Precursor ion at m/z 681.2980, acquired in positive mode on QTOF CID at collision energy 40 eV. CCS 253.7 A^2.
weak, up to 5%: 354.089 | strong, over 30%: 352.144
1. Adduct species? [2M+Na]+
2. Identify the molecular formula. C18H20FN3O2
